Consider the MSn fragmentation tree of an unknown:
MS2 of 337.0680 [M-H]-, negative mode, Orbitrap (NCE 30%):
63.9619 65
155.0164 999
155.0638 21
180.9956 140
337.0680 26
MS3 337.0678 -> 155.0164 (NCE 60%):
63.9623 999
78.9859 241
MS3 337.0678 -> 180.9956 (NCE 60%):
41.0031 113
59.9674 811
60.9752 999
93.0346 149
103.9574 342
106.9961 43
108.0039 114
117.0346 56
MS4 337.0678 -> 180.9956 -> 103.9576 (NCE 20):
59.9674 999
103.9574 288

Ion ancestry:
C15H17N2O3S2- -(C8H10N2OS)-> C7H7O2S-
C15H17N2O3S2- -(C7H12N2S)-> C8H5O3S- -(C6H5)-> C2O3S-
Q: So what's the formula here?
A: C15H18N2O3S2
Q: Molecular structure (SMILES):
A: CC(C)(C)c1csc(NC(=O)CS(=O)(=O)c2ccccc2)n1
